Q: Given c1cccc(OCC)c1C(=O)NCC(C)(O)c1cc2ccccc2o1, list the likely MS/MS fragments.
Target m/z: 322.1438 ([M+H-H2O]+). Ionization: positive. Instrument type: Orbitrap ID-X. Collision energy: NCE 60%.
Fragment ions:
peaks:
  91.0538: 117  # C7H7+
  93.0695: 244  # C7H9+
  103.0538: 186  # C8H7+
  106.0647: 107  # C7H8N+
  121.0280: 910  # C7H5O2+
  121.0643: 999  # C8H9O+
  131.0487: 212  # C9H7O+
  149.0593: 95  # C9H9O2+
